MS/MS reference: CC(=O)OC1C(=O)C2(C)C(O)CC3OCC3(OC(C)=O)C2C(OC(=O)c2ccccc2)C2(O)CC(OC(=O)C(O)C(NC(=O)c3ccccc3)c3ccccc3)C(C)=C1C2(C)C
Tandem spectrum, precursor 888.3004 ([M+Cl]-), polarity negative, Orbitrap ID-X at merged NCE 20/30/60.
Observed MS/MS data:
         mass/charge    RelativeIntensity                  Ion
==============================================================
             121.029                  100
             165.091                    2
             238.086                    2           C15H12NO2-
             284.092                    5           C16H14NO4-
             319.154                   18            C18H23O5-
             361.165                    2
             373.165                    4
             525.212                    8
